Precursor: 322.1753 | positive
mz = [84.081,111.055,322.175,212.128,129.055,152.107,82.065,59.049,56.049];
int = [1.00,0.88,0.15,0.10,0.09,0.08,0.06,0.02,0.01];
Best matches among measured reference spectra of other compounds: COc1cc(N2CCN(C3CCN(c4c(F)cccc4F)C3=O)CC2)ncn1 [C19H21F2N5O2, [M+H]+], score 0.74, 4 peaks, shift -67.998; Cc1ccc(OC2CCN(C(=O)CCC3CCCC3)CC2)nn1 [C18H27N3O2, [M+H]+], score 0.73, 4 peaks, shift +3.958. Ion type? [M+H]+. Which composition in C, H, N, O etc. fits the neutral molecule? C16H23N3O4. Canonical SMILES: CC(=O)OC(C)(C)C(=O)N1CCC(Oc2ccnc(C)n2)CC1. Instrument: Orbitrap ID-X. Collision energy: 15% (normalized).
